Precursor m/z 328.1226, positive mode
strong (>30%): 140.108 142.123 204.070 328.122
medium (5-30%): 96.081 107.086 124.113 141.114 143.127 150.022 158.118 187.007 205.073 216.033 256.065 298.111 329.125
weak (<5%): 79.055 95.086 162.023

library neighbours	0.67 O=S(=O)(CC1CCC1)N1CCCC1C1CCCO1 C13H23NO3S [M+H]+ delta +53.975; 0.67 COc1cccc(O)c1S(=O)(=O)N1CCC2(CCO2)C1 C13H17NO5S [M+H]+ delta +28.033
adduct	[M+H]+
formula	C15H21NO5S
rdbe	6
smiles	COc1cccc(O)c1S(=O)(=O)N1CCCC1C1CCCO1
instrument	Bruker timsTOF Pro 2
collision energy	20 eV
